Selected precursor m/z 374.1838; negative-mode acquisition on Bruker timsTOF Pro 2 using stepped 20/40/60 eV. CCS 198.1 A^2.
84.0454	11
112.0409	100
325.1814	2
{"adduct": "[M+HCOO]-", "candidate_formulas": "C17H23N5O2 (+1.3 ppm), C13H28FNO7 (+1.9 ppm), C10H28FN7S2 (+7.4 ppm), C17H28FNO2S (+9.5 ppm); 26 CHNOPSFCl formulas within 10 ppm", "formula": "C17H23N5O2", "smiles": "CNC(=O)C1CC(=O)N(C2CN(c3cc(C)nc(C4CC4)n3)C2)C1", "name": "1-[1-(2-cyclopropyl-6-methylpyrimidin-4-yl)azetidin-3-yl]-N-methyl-5-oxopyrrolidine-3-carboxamide"}
